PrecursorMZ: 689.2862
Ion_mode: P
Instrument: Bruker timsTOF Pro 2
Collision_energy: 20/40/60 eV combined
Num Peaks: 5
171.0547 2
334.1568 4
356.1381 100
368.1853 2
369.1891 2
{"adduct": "[2M+Na]+", "neutral_mass": "333.1477", "formula": "C20H19N3O2", "fragments": "356.1381 C20H19N3NaO2+", "groups": "amide, benzene ring, morpholine, pyrazole", "smiles": "O=C(c1ccccc1-n1cccn1)N1CCOC(c2ccccc2)C1", "name": "2-phenyl-4-[2-(1H-pyrazol-1-yl)benzoyl]morpholine"}
